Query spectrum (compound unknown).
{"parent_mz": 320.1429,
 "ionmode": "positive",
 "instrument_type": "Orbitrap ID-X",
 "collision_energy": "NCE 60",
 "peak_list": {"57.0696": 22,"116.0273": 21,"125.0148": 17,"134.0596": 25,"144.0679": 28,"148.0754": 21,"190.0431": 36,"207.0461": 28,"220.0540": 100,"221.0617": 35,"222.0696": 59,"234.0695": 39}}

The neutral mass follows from [M+H]+ as 320.1429 - 1.0073 = 319.1356 Da.
Only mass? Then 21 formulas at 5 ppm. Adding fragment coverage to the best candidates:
C16H21N3O2S +0.6 ppm, 96%
C15H23ClFNO3 +1.8 ppm, 78%
C11H22ClN7S +3.2 ppm, 85%
C11H16F3N7O -3.8 ppm, 79%
C13H19F2N3O4 +4.0 ppm, 89%
Most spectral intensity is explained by C16H21N3O2S; it sits at +0.6 ppm with RDBE 8.
Explaining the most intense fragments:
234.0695 C11H12N3OS+, loss of C5H10O
222.0696 C10H12N3OS+, loss of C6H10O
221.0617 C10H11N3OS+, loss of C6H11O
220.0540 C10H10N3OS+, loss of C6H12O
207.0461 C9H9N3OS+, loss of C7H13O
190.0431 C9H8N3S+, loss of C7H14O2
116.0273 C3H6N3S+, loss of C13H16O2
57.0696 C4H9+, loss of C12H13N3O2S; butyl cation
Here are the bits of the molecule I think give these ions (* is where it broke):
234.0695 *CSc1nnc(-c2ccccc2OC)n1C
222.0696 *Sc1nnc(-c2ccccc2OC)n1C
221.0617 *Sc1nnc(-c2ccccc2OC)n1C
220.0540 *Sc1nnc(-c2ccccc2OC)n1C
The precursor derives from 1-{[5-(2-methoxyphenyl)-4-methyl-4H-1,2,4-triazol-3-yl]sulfanyl}-3,3-dimethylbutan-2-one (C16H21N3O2S), SMILES C(C)(C)(C)C(=O)CSc1nnc(-c2ccccc2OC)n1C.
